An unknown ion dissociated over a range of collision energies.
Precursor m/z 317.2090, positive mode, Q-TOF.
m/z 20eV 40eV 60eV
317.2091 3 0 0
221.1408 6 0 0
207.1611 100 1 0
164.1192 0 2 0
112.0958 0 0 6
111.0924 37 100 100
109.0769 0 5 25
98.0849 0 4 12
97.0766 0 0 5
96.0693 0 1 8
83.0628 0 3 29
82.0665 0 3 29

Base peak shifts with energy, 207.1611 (C11H19N4+) first, then 111.0924 (C6H11N2+) at the top of the ramp.
Adduct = [M+H]+
Fragments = 207.1611 C11H19N4+, 111.0924 C6H11N2+, 109.0769 C6H9N2+, 98.0849 C5H10N2+, 82.0665 C5H8N+
Formula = C16H24N6O
Smiles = CN1CCN(CCc2ccnn2C)CC1c1nc(C2CC2)no1
